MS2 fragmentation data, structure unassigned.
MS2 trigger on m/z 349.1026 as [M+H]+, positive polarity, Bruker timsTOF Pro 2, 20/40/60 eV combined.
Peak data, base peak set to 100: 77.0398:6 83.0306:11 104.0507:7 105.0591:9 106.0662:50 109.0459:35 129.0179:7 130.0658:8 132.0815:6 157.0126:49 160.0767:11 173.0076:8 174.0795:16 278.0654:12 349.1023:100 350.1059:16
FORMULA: C17H17FN2O3S
SMILES: c1(N2CCC(NS(=O)(=O)c3c(C)cccc3F)C2=O)ccccc1
